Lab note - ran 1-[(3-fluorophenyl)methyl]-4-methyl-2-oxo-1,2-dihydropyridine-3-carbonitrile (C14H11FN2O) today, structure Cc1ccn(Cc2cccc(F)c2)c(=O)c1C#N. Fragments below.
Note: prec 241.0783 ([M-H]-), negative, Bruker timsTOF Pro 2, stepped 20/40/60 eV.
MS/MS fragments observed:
#MZ	RelativeIntensity %	ion
89.015	17
104.038	6	C6H4N2-
105.022	5	C6H3NO-
132.033	100	C7H4N2O-
241.078	45	C14H10FN2O-
